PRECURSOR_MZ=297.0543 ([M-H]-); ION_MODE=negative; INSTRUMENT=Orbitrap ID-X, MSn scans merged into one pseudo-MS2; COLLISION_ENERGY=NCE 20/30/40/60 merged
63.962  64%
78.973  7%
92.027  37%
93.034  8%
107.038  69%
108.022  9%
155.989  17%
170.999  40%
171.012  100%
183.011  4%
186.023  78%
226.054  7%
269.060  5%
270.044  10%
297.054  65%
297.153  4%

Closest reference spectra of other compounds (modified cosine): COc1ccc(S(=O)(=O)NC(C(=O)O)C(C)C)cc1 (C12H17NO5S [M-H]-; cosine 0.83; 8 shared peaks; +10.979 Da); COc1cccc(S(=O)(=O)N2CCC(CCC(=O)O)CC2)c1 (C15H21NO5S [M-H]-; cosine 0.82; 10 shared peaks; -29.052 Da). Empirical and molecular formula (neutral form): C12H14N2O5S. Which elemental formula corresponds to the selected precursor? C12H13N2O5S-. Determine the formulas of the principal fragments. 270.044 C11H12NO5S-, 186.023 C7H8NO3S-, 171.012 C7H7O3S-, 170.999 C6H5NO3S-, 155.989 C6H4O3S-, 93.034 C6H5O-, 92.027 C6H4O-, 63.962 O2S-. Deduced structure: COc1ccc(S(=O)(=O)NC2CCC(=O)NC2=O)cc1.
